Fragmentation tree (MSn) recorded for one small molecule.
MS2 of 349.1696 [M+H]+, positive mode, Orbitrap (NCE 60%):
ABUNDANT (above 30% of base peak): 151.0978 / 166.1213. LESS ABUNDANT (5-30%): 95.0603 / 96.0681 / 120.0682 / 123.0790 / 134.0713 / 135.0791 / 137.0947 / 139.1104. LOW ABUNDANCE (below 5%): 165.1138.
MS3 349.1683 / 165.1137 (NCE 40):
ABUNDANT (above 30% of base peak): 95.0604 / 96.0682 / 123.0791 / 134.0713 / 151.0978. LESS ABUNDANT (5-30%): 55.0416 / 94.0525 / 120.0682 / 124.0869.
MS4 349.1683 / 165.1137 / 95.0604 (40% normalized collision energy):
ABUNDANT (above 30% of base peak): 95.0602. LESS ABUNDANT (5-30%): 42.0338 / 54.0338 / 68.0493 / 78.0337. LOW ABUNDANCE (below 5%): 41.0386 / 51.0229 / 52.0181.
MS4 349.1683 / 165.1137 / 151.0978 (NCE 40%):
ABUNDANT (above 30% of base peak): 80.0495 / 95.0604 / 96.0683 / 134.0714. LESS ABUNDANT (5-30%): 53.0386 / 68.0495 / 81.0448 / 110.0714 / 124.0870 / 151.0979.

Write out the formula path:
C17H25N4O2S+, minus C9H12O2S gives C8H13N4+, minus CH2 gives C7H11N4+
Composition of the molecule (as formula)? C17H24N4O2S
Structure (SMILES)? Cc1cc(C)c(S(=O)(=O)Nc2c(C)nc(N(C)C)nc2C)cc1C
